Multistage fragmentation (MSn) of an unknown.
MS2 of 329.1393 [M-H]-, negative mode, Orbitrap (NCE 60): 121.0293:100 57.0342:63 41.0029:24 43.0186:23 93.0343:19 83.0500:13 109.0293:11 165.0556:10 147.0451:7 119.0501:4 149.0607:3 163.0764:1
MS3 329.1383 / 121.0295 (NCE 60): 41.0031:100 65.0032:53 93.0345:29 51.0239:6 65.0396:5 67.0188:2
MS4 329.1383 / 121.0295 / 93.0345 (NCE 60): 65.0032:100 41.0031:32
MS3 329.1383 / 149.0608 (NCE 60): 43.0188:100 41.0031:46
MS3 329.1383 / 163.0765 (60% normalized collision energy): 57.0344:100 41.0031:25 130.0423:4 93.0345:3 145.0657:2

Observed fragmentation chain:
C19H21O5-, minus C12H16O3 gives C7H5O2-, minus CO gives C6H5O-
C19H21O5-, minus C10H12O3 gives C9H9O2-
C19H21O5-, minus C9H10O3 gives C10H11O2-
Question: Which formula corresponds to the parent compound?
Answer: C19H22O5
Question: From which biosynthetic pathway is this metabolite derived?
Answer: Shikimates and Phenylpropanoids; Diarylheptanoids
Question: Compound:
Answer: (5S)-7-(3,4-dihydroxyphenyl)-5-hydroxy-1-(4-hydroxyphenyl)heptan-3-one
Question: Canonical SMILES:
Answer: O=C(CCc1ccc(O)cc1)CC(O)CCc1ccc(O)c(O)c1
Question: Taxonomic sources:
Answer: Curcuma kwangsiensis, Alnus japonica
